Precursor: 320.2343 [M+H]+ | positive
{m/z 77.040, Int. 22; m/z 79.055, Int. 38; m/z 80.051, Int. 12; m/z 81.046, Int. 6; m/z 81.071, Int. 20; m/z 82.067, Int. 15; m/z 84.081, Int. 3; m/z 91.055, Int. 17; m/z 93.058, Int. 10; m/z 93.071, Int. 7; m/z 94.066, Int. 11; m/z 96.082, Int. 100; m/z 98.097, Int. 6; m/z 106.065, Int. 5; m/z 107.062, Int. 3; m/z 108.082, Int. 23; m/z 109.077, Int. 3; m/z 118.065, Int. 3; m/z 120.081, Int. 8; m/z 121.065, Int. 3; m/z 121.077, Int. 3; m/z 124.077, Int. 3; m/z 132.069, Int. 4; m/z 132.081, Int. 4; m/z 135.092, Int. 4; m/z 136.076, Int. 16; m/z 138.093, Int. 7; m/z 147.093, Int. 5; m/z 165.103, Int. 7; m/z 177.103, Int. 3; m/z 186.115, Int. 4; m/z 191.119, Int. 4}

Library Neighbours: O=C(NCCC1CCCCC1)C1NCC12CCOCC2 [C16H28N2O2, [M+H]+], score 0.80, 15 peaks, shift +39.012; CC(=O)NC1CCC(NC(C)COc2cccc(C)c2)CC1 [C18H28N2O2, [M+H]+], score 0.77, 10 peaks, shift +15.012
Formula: C18H29N3O2
Fragments: 136.076 C8H10NO+, 108.082 C7H10N+, 96.082 C6H10N+, 91.055 C7H7+, 82.067 C5H8N+, 81.071 C6H9+, 79.055 C6H7+, 77.040 C6H5+
Name: 3-{[4-(3-methylmorpholin-4-yl)piperidin-1-yl]methyl}-4,5,6,7-tetrahydro-1,2-benzoxazole
Smiles: C1CCCc2c(CN3CCC(N4CCOCC4C)CC3)noc21
Instrument: Bruker timsTOF Pro 2
Collision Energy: 60 eV
Ccs: 176.7
